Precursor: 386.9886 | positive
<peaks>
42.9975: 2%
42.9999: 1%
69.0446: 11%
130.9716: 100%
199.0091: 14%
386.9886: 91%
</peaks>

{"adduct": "[M+H]+", "formula": "C16H13Cl3N2OS", "class": "Benzylethers", "groups": "benzene ring; thiophene; imidazole; aryl chloride", "smiles": "Clc1ccc(C(Cn2ccnc2)OCc2ccsc2Cl)c(Cl)c1", "name": "Tioconazole", "instrument": "Orbitrap ID-X", "collision_energy": "NCE 20"}
